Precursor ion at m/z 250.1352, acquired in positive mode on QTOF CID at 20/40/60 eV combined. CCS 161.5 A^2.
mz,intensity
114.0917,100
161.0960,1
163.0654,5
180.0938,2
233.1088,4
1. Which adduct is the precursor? [M+H]+
2. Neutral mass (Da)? 249.1277
3. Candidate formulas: C13H16FN3O (+0.7 ppm), C6H13F2N9 (+6.9 ppm), C13H19N3S (-8.2 ppm); 10 CHNOPSFCl formulas within 10 ppm
4. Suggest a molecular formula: C13H16FN3O
5. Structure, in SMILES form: CC(C)C(=O)NCCNc1ccc(C#N)cc1F
